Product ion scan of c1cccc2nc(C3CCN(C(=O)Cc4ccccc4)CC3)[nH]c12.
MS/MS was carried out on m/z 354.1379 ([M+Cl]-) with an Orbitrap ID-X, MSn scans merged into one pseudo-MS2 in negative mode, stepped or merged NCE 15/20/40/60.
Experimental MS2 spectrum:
117.0459 4
130.0537 5
143.0616 18
156.0692 3
169.0771 5
198.1035 10
200.1191 100
318.1611 29
